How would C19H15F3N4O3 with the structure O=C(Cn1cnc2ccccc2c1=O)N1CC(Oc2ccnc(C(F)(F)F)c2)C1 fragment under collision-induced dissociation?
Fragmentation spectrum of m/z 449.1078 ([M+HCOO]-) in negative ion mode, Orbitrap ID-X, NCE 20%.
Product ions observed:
- 44.9977;100.0
- 162.0165;20.7
- 403.1019;15.8
